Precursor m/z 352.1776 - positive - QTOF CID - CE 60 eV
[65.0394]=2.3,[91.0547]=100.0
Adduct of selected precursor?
[M+H]+
Give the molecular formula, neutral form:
C19H21N5O2
Present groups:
alcohol; tertiary amine; benzene ring; piperidine; pyrimidine
Assigned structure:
n1ccc(-c2noc(CC3(O)CCCN(Cc4ccccc4)C3)n2)nc1
